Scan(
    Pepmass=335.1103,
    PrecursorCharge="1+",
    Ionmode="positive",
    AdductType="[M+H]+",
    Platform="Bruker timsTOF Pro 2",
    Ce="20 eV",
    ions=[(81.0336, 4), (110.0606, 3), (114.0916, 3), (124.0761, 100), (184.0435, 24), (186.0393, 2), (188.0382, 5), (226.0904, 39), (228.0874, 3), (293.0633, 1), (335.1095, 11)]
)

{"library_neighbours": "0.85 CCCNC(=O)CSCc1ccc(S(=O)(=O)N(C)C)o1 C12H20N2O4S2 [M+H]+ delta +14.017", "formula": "C13H22N2O4S2", "fragments": "226.0904 C11H16NO2S+; 188.0382 C7H10NO3S+; 184.0435 C8H10NO2S+; 114.0916 C6H12NO+; 81.0336 C5H5O+", "smiles": "CC(C)N(C)C(=O)CSCc1ccc(S(=O)(=O)N(C)C)o1"}
